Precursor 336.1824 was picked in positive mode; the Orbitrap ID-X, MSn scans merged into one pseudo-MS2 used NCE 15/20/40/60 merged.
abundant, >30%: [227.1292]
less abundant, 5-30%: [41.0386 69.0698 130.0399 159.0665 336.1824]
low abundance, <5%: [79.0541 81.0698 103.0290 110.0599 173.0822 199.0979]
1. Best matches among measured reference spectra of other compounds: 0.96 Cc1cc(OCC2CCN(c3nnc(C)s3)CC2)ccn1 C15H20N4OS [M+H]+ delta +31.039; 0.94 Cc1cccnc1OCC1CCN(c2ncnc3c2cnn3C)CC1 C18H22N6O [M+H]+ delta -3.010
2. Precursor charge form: [M+H]+
3. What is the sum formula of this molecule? C19H21N5O
4. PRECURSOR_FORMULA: C19H22N5O+
5. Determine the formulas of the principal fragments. 227.1292 C13H15N4+, 159.0665 C8H7N4+, 130.0399 C7H4N3+, 69.0698 C5H9+, 41.0386 C3H5+
6. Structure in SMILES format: Cc1cnccc1OCC1CCN(c2ncnc3cnccc23)CC1
